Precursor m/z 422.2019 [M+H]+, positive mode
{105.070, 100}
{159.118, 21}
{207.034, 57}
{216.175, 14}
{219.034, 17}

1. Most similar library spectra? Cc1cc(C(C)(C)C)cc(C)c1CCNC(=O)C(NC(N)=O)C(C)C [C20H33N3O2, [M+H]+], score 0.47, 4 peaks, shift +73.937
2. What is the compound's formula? C23H27N5OS
3. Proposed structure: CCN(Cc1nnc2n(C)c(=O)c3sccc3n12)C(Cc1ccc(C)cc1)C1CC1
4. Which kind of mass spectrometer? Bruker timsTOF Pro 2
5. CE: 40 eV
6. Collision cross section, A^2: 197.0
